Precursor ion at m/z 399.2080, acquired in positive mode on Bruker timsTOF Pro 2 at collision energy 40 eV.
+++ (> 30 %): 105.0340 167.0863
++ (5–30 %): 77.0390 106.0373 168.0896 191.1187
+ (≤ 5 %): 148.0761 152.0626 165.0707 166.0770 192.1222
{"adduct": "[M+H]+", "candidate_formulas": "C26H26N2O2 (+3.3 ppm), C18H33ClF2N2OS (+9.3 ppm), C17H33F2N2O2PS (+9.7 ppm); 85 CHNOPSFCl formulas within 10 ppm", "formula": "C26H26N2O2", "smiles": "O=C(CC(c1ccccc1)c1ccccc1)N1CCN(C(=O)c2ccccc2)CC1"}
